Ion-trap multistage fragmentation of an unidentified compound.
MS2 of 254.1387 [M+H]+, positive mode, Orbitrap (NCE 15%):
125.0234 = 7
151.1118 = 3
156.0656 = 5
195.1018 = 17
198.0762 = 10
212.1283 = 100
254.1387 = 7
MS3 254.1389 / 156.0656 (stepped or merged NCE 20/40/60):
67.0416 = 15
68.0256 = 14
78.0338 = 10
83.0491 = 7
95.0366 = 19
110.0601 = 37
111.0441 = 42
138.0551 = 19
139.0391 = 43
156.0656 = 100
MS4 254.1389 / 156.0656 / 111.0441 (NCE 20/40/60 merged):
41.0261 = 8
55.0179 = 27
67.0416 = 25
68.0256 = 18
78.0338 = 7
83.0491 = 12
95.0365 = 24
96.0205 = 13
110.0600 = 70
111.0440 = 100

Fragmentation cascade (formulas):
C13H20NO4+, minus C6H10O gives C7H10NO3+, minus CH3NO gives C6H7O2+
Proposed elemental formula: C13H19NO4
Tentative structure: CCC(C)C(NC(C)=O)c1cc(OC)cc(=O)o1
Compound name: Campyrone A
Organisms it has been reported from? Aspergillus niger
